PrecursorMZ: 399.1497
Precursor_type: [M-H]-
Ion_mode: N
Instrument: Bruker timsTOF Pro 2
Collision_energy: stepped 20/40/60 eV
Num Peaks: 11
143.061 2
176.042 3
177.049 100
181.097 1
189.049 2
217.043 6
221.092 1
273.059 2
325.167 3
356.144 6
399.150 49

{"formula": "C20H24N4O3S", "smiles": "Cc1nc(SCC(=O)N2CC(=O)NC(=O)C23CCCCC3)c(C#N)c(C)c1C"}
